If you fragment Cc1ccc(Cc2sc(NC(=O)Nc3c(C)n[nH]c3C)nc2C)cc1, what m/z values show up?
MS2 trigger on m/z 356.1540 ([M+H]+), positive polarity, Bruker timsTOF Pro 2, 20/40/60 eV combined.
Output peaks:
mz = [77.0395, 79.0552, 95.0611, 103.0548, 105.0704, 112.0874, 128.0627, 138.0669, 144.0831, 145.0890, 219.0959, 245.0751, 356.1547];
ab = [3, 3, 3, 3, 31, 5, 3, 4, 2, 3, 100, 24, 34];
annotation = ["C6H5+", "C6H7+", "C5H7N2+", "C8H7+", "C8H9+", "C5H10N3+", "", "C6H8N3O+", "", "", "C12H15N2S+", "C13H13N2OS+", "C18H22N5OS+"]
CCS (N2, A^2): 192.4
